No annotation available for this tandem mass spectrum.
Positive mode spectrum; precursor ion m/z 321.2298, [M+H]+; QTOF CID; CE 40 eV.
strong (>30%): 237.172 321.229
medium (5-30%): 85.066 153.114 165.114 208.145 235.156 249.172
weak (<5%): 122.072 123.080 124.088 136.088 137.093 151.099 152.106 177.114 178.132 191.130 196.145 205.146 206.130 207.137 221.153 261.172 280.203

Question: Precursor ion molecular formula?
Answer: C17H29N4O2+
Question: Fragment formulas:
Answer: 249.172 C13H21N4O+, 237.172 C12H21N4O+, 235.156 C12H19N4O+, 165.114 C8H13N4+, 153.114 C7H13N4+
Question: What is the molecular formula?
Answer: C17H28N4O2
Question: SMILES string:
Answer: Cc1cnc(N(C)CC2CCCO2)nc1N(C)CC1CCCO1
